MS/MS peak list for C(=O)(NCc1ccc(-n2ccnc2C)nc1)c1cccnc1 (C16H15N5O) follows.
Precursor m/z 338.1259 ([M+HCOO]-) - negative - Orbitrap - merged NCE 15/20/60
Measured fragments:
81.045 / 12 (C4H5N2-)
158.072 / 13 (C9H8N3-)
292.120 / 100 (C16H14N5O-)
